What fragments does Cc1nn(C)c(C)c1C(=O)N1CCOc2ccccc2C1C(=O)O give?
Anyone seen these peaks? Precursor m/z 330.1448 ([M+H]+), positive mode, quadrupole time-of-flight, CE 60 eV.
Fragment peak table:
Mass      int       annotation
77.0387   9         C6H5+
79.0542   4         C6H7+
91.0543   5         C7H7+
94.0653   3         C6H8N+
103.0544  4         C8H7+
109.0764  8         C6H9N2+
110.0840  18        C6H10N2+
111.0917  7         C6H11N2+
121.0652  3         C8H9O+
131.0494  7         C9H7O+
137.0714  100       C7H9N2O+
148.0763  11        C9H10NO+
CCS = 177.0
